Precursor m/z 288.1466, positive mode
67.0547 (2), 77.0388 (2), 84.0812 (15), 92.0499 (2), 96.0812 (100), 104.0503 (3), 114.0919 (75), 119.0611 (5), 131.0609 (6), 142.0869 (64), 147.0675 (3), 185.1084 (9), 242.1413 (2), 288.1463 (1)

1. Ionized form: [M+H]+
2. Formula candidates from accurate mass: C12H22N3O3P (-1.9 ppm), C13H22ClN3O2 (-2.5 ppm), C14H17N5O2 (+3.8 ppm), C10H23ClFN3O3 (-6.5 ppm); 19 CHNOPSFCl formulas within 10 ppm
3. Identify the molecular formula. C14H17N5O2
4. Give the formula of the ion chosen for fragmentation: C14H18N5O2+
5. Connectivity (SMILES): O=C(O)C1(NCc2nnnn2-c2ccccc2)CCCC1
6. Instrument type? Bruker timsTOF Pro 2
7. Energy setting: stepped 20/40/60 eV
8. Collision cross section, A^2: 166.5
